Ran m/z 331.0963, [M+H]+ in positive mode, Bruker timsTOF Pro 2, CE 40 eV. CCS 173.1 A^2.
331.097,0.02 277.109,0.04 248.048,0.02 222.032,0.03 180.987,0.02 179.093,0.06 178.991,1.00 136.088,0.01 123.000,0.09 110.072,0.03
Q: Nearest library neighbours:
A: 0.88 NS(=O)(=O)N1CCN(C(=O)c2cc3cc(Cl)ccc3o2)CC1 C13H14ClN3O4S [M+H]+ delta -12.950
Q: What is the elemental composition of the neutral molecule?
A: C16H15ClN4O2
Q: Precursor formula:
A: C16H16ClN4O2+
Q: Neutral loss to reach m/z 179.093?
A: C8H5ClO
Q: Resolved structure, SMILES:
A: O=C(c1oc2ccccc2c1Cl)N1CCN(c2ncc[nH]2)CC1
